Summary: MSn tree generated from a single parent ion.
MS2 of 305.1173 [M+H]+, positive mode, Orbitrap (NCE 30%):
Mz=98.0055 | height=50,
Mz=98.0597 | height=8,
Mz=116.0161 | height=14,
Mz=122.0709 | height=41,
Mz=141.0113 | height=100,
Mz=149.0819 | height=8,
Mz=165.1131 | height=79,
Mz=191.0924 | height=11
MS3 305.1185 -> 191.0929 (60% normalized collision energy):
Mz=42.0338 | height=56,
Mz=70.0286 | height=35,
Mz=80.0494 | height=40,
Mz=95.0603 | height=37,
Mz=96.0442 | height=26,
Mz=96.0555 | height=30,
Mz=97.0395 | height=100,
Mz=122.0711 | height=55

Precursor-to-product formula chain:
C13H17N6OS+ -(C4H6N2S)-> C9H11N4O+
What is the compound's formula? C13H16N6OS
SMILES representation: O=C(NCc1nccs1)N1CCN(c2ncccn2)CC1
